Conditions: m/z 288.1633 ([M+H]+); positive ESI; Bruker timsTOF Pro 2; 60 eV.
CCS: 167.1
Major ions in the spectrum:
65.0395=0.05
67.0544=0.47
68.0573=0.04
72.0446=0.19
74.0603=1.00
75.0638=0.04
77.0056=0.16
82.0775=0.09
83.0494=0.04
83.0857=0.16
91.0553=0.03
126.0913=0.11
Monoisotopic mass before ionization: 287.1555
Q: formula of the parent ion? C14H26NO3S+
Interpreted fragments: 126.0913 C7H12NO+; 83.0857 C6H11+; 82.0775 C6H10+; 77.0056 C2H5OS+; 74.0603 C3H8NO+; 72.0446 C3H6NO+; 67.0544 C5H7+; 65.0395 C5H5+
Calculated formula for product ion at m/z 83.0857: C6H11+
The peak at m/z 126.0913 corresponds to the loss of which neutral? C7H14O2S
Determine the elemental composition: C14H25NO3S
Total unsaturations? 3
Please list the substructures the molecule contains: amide
Give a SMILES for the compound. CC1OCCC1S(=O)C(C)C(=O)NC1CCCCC1
